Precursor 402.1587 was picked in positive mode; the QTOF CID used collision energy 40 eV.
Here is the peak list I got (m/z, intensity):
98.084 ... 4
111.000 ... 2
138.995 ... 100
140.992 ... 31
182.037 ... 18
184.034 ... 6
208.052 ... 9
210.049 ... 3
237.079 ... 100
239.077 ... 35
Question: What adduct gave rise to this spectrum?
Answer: [M+H]+
Question: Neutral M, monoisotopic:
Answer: 401.1506
Question: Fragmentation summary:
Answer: 237.079 C12H14ClN2O+; 182.037 C9H9ClNO+; 138.995 C7H4ClO+
Question: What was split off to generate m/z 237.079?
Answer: C9H11NO2
Question: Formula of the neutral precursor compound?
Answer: C21H24ClN3O3
Question: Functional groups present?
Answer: amide; methoxy; tertiary amine; benzene ring; piperazine; aryl chloride
Question: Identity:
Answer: 3-[4-(2-chlorobenzoyl)piperazin-1-yl]-N-(2-methoxyphenyl)propanamide
Question: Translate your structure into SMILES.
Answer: COc1ccccc1NC(=O)CCN1CCN(C(=O)c2ccccc2Cl)CC1
